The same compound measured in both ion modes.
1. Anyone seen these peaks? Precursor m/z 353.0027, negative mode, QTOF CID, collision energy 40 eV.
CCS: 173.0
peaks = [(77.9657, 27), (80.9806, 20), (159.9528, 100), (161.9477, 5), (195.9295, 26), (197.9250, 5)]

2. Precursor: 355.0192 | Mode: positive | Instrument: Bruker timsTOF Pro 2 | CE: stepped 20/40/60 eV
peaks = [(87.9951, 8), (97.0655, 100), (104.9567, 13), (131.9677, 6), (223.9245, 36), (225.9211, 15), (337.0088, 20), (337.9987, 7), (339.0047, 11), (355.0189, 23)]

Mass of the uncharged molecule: 354.0100 from 353.0027 as [M-H]-; 354.0119 from 355.0192 as [M+H]+.
FORMULA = C11H15ClN2O5S2
FRAGMENTS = from the [M-H]- precursor, 195.9295 C4H3ClNO2S2-; 159.9528 C4H2NO2S2-; 80.9806 C4HS-; 77.9657 NO2S-
NAME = 5-chloro-N-[2-hydroxy-2-(oxolan-2-yl)ethyl]-2-sulfamoylthiophene-3-carboxamide
SMILES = C1CCOC1C(O)CNC(=O)c1cc(Cl)sc1S(N)(=O)=O
